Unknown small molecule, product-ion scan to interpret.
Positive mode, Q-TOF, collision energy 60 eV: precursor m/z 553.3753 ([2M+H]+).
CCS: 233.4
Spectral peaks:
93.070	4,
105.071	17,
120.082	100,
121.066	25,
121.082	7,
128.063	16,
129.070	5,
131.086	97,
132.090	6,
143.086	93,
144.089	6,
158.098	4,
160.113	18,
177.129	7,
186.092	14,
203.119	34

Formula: C16H24N2O2
Smiles: C=CCNC(=O)NCc1cccc(COC(C)(C)C)c1
